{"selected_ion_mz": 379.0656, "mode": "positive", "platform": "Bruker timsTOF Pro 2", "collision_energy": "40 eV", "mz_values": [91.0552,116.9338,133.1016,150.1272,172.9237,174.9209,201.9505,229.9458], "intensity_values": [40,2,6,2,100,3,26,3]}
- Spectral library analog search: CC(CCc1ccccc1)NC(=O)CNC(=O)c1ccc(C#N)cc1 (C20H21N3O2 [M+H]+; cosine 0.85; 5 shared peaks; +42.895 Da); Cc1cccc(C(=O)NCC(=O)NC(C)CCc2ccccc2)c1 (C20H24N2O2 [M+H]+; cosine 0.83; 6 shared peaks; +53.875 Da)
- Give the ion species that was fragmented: [M+H]+
- Calc. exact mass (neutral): 378.0579
- Formula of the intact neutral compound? C17H19BrN2O3
- Which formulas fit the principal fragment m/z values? 201.9505 C6H5BrNO2+, 172.9237 C5H2BrO2+, 133.1016 C10H13+, 91.0552 C7H7+
- Annotation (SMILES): N(CC(=O)NCC(CC)c1ccccc1)C(=O)c1ccc(Br)o1
- Name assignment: 2-[(5-bromofuran-2-yl)formamido]-N-(2-phenylbutyl)acetamide
